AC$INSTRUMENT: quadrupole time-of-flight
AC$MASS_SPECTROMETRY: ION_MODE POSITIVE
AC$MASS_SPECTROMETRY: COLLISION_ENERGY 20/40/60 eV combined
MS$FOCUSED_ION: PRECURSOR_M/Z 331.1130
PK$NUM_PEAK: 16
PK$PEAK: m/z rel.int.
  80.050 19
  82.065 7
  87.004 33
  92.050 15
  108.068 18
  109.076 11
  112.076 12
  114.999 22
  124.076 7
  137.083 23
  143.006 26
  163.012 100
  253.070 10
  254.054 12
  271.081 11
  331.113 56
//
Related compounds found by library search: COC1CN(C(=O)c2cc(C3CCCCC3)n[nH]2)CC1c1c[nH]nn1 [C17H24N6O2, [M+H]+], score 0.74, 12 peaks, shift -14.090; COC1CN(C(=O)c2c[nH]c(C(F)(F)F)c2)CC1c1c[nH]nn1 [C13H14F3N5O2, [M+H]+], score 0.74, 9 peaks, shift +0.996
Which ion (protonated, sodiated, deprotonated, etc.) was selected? [M+H]+
Possible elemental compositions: C12H13F3N6O2 (+1.6 ppm), C11H24Cl2N4OS (+2.8 ppm), C8H20FN6O3PS (+5.5 ppm), C7H11F5N10 (-9.4 ppm); 74 CHNOPSFCl formulas within 10 ppm
Which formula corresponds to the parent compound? C12H13F3N6O2
Write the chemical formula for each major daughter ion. 163.012 C5H2F3N2O+, 143.006 C5HF2N2O+, 137.083 C6H9N4+
What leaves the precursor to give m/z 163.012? C7H12N4O
Key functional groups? amide; methoxy; pyrrolidine; pyrazole; trifluoromethyl
Which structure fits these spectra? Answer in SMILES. COC1CN(C(=O)c2cc(C(F)(F)F)n[nH]2)CC1c1c[nH]nn1
